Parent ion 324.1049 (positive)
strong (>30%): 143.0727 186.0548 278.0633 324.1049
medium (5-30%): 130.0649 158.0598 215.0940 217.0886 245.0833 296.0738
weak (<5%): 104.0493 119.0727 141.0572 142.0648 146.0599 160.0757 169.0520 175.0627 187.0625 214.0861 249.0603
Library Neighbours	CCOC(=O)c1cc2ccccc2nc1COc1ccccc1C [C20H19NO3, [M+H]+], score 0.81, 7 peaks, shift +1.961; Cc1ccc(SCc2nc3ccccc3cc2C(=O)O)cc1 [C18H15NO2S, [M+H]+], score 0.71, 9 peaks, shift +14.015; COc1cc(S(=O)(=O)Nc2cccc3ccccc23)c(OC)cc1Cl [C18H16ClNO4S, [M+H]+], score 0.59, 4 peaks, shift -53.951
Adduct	[M+H]+
Formula	C19H17NO2S
Fragments	278.0633 C17H12NOS+; 186.0548 C11H8NO2+; 143.0727 C10H9N+
Rdbe	12
Smiles	c1c(C(=O)OCC)c(CSc2ccccc2)nc2ccccc12
Instrument	Orbitrap ID-X
Collision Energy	stepped or merged NCE 20/30/60
